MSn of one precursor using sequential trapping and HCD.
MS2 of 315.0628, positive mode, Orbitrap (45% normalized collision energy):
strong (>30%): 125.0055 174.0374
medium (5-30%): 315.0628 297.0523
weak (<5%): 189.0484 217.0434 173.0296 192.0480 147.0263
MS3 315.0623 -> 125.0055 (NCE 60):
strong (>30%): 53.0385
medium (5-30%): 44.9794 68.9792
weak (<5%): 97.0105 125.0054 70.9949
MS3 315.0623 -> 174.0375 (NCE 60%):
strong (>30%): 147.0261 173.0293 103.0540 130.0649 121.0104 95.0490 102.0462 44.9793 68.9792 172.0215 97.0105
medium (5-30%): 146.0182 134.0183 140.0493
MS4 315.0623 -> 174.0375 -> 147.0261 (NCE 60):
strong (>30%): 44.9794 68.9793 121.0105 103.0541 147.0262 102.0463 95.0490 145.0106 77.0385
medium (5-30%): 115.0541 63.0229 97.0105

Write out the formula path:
C16H15N2OS2+ -(C10H10N2S)-> C6H5OS+
C16H15N2OS2+ -(C6H7NOS)-> C10H8NS+ -(CHN)-> C9H7S+
ADDUCT	[M+H]+
FORMULA	C16H14N2OS2
SMILES	c1cc(C(=O)NCc2cncc(-c3cccs3)c2)sc1C
